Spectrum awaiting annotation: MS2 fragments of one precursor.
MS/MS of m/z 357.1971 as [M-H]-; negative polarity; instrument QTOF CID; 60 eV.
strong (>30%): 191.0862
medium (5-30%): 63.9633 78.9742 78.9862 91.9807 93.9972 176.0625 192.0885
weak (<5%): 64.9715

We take [M-H]-, so the intact neutral weighs 357.1971 + 1.0073 = 358.2044 Da.
40 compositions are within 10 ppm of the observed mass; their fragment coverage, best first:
C16H30N4O3S +1.4 ppm, 100%
C13H31FN4O4S -1.8 ppm, 94%
C10H31N8O2PS +4.3 ppm, 85%
C22H31O2P -5.0 ppm, 74%
We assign C16H30N4O3S, which fits the MS/MS peaks best (+1.4 ppm; RDBE = 4).
Going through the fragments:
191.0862 C7H15N2O2S-, loss of C9H14N2O
93.9972 CH4NO2S-, loss of C15H25N3O
91.9807 CH2NO2S-, loss of C15H27N3O
78.9862 CH3O2S-, loss of C15H26N4O
63.9633 O2S-, loss of C16H29N4O
The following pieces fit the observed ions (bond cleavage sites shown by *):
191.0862 *N1CCCC(CNS(C)(=O)=O)C1
93.9972 *NS(C)(=O)=O
91.9807 *NS(C)(=O)=O
78.9862 *S(C)(=O)=O
Structure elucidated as CS(=O)(=O)NCC1CCCN(C(=O)NC2CCN(C3CC3)CC2)C1; its formula is C16H30N4O3S.
